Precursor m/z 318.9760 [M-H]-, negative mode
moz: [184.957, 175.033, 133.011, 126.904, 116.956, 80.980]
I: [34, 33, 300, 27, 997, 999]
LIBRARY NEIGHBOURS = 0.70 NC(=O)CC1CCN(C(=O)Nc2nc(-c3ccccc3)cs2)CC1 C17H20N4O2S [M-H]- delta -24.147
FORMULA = C14H9ClN2OS2
FRAGMENTS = 116.956 C4H2ClS-, 80.980 C4HS-
GROUPS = amide; benzene ring; thiophene; thiazole; aryl chloride
SMILES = O=C(Nc1nc(-c2ccccc2)cs1)c1ccc(Cl)s1
INSTRUMENT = Orbitrap ID-X
COLLISION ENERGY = NCE 60%
